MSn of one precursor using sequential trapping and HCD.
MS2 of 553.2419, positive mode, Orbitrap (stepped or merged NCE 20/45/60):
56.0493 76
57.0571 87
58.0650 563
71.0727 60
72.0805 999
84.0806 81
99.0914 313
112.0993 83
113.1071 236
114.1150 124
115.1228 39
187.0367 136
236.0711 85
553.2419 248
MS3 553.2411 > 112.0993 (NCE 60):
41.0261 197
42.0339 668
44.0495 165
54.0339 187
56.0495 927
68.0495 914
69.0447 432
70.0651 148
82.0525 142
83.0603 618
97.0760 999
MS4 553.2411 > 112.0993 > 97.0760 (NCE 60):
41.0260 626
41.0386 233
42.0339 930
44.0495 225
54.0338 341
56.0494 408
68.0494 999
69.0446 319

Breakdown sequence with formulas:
C30H32F3N4O3+ -(C24H20F3N2O3)-> C6H12N2+ -(CH3)-> C5H9N2+
1. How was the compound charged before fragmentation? [M+H]+
2. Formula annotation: C30H31F3N4O3
3. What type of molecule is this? Anilides
4. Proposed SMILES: CCN1CCN(Cc2ccc(C(=O)Nc3ccc(C)c(Oc4ccc5c(c4)CC(=O)N5)c3)cc2C(F)(F)F)CC1
5. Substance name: DDR1-IN-1
